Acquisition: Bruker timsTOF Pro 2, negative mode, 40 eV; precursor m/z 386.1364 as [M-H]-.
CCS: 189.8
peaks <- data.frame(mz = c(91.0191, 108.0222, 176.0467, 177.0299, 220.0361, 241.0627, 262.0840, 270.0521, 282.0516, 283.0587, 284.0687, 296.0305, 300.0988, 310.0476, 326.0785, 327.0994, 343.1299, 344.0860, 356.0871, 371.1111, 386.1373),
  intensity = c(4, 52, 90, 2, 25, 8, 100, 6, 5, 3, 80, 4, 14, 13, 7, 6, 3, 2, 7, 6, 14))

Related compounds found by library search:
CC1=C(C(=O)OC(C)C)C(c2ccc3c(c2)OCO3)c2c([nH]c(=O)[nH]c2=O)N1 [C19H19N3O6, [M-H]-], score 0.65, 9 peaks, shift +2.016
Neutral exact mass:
387.1430
Best-fit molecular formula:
C19H21N3O6
Precursor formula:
C19H20N3O6-
In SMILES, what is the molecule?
c1c(C2C(C(=O)OC(C)C)=C(C)Nc3[nH]c(=O)[nH]c(=O)c32)ccc(O)c1OC
